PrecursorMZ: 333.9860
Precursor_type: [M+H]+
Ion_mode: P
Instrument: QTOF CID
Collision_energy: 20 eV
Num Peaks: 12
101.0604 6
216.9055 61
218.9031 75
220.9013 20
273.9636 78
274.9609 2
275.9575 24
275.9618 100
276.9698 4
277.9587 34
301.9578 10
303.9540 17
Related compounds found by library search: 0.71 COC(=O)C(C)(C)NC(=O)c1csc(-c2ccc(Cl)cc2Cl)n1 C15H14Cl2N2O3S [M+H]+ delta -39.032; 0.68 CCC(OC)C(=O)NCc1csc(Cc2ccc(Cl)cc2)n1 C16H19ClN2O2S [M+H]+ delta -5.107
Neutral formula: C12H13BrClNO3
Top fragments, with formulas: 301.9578 C11H10BrClNO2+, 273.9636 C10H10BrClNO+, 216.9055 C7H3BrClO+, 101.0604 C5H9O2+
Sum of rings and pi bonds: 6
Any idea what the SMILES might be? COC(=O)C(C)(C)NC(=O)c1cc(Br)ccc1Cl
